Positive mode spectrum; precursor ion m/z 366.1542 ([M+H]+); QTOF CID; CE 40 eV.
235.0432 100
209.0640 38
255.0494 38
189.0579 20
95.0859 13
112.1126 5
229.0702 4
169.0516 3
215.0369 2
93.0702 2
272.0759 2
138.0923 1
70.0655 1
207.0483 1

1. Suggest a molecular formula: C17H18F3N5O
2. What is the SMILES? O=C(Nc1ccn(-c2ncccc2C(F)(F)F)n1)N1CCCC1C1CC1
